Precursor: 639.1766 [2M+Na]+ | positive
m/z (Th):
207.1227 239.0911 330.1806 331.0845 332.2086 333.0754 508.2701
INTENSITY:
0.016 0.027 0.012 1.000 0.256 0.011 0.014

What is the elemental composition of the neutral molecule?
C13H16N4O3S
Which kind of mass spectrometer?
Bruker timsTOF Pro 2
CE:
40 eV
Collision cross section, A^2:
233.3
